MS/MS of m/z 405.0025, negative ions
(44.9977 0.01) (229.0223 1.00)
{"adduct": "[M+Cl]-", "candidate_formulas": "C16H10ClF3N2O3 (-0.3 ppm), C10H11ClF3N6O2P (+2.5 ppm), C10H5F3N10OS (+2.8 ppm), C11H13ClF2N4O4S (+4.6 ppm); 94 CHNOPSFCl formulas within 5 ppm", "formula": "C16H10ClF3N2O3", "groups": "phenol; benzene ring; trifluoromethyl; aryl chloride", "smiles": "FC(F)(F)c1ccc(-c2nn(Cc3cc(Cl)ccc3O)c(=O)o2)cc1", "instrument": "Orbitrap ID-X", "collision_energy": "NCE 20"}
